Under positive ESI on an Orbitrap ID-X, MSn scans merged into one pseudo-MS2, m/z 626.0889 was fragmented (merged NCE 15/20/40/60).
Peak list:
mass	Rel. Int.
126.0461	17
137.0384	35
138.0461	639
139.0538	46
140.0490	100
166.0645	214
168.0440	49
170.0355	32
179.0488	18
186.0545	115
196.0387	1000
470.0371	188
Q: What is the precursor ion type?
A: [M+H]+
Q: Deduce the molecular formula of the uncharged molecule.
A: C26H17ClF9N3O3
Q: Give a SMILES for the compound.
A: O=C(CNC(=O)c1ccc(C2=NOC(c3cc(Cl)cc(C(F)(F)F)c3)(C(F)(F)F)C2)c2ccccc12)NCC(F)(F)F
Q: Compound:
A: Afoxolaner
